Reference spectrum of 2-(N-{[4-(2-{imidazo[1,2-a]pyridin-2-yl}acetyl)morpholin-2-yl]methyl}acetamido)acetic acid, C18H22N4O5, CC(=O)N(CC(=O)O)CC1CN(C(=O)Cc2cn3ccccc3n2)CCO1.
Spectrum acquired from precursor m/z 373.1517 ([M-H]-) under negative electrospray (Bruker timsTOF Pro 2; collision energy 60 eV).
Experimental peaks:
#m/z;INTENSITY;Ion
72.0463;0.425;C3H6NO-
96.0461;0.046;C5H6NO-
99.0322;0.055;
114.0556;0.104;C5H8NO2-
129.0448;0.521;C8H5N2-
131.0608;0.264;C8H7N2-
157.0405;1.000;C9H5N2O-
173.0930;0.939;C7H13N2O3-
CCS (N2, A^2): 184.7
